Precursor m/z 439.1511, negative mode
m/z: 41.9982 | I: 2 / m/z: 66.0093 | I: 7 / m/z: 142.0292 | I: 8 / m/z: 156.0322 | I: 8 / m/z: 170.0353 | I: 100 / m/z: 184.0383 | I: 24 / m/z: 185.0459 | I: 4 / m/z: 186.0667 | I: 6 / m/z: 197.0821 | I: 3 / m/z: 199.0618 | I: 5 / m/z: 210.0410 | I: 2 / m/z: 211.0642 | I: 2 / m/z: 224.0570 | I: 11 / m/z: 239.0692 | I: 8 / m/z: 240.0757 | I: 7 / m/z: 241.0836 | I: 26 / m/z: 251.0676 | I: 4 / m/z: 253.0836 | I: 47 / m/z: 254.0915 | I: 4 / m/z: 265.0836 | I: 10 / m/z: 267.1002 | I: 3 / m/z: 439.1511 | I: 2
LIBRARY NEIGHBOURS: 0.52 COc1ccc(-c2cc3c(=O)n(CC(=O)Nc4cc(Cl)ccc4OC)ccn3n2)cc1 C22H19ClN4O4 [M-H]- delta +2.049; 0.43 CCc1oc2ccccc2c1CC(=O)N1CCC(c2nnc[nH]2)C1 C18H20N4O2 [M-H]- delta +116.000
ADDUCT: [M-H]-
FORMULA: C22H19F3N6O
FRAGMENTS: 184.0383 C9H5F3N-
DIAGNOSTIC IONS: 41.9982 = cyanate
SMILES: Cn1c(-c2n[nH]c(=O)c3ccccc23)nnc1N1CCC(c2ccc(C(F)(F)F)cc2)C1
INSTRUMENT: Orbitrap ID-X
COLLISION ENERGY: NCE 60%
